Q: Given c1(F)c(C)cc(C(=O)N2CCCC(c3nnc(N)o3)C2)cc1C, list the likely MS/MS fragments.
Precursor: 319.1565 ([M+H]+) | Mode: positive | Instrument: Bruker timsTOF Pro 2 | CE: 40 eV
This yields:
above 30% of base peak: 123.061 [C8H8F+],151.056 [C9H8FO+]. 5-30%: 103.055.
